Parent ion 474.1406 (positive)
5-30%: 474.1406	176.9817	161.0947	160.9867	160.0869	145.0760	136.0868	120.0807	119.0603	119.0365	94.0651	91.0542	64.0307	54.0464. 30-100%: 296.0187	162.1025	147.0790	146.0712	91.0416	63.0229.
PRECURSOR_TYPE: [M+H]+
Possible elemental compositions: C22H21F2N5O3S (0.0 ppm), C16H23N7O8S (+0.9 ppm), C26H26Cl2FNO2 (+1.8 ppm), C18H30Cl2F5NOS (-2.6 ppm), C16H24Cl2F3N7O2 (+2.7 ppm); 162 CHNOPSFCl formulas within 5 ppm
Which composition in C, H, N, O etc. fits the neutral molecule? C22H21F2N5O3S
For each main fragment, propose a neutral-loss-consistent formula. 296.0187 C13H8F2NO3S+; 162.1025 C9H12N3+; 147.0790 C8H9N3+; 146.0712 C8H8N3+; 63.0229 C5H3+
Annotated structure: c1c(S(=O)(=O)Nc2cccc(C(=O)N3CCCC(c4ccnc(N)n4)C3)c2)ccc(F)c1F
Instrument: Orbitrap ID-X, MSn scans merged into one pseudo-MS2
Which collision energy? stepped or merged NCE 20/40/45/60
